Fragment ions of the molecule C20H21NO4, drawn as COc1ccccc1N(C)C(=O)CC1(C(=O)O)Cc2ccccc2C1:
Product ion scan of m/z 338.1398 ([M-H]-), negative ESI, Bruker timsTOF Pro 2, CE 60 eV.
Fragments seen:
**high [30-100%]** 115.054 [C9H7-], 129.070 [C10H9-], 156.058 [C11H8O-], 157.065 [C11H9O-]
**mid [5-30%]** 107.038 [C6H5NO-], 120.044 [C7H6NO-], 122.061 [C7H8NO-], 128.062 [C10H8-], 131.050 [C9H7O-]
**low [0-5%]** 121.053, 127.056 [C10H7-], 183.011
CCS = 183.3
